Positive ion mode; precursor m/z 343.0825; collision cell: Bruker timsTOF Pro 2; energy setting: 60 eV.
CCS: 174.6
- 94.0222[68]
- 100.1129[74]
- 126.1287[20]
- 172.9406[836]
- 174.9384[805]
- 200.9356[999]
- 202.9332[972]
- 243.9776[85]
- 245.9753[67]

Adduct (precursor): [M+H]+. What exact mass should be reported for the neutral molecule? 342.0743. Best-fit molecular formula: C15H20BrFN2O. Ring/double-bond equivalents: 6. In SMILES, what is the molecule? CC1CCN(CCNC(=O)c2cc(F)cc(Br)c2)CC1.
